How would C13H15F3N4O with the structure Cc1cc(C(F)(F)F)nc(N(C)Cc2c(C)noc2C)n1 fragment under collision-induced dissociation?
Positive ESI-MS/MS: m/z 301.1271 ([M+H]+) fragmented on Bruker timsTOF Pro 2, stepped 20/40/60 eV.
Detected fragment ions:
major (30-100%): 204.075 [C8H9F3N3+]
moderate (5-30%): 68.050 [C4H6N+] / 110.061 [C6H8NO+] / 192.076 [C7H9F3N3+] / 301.128 [C13H16F3N4O+]
minor (0-5%): 143.042 / 172.069 / 184.068 [C8H8F2N3+]
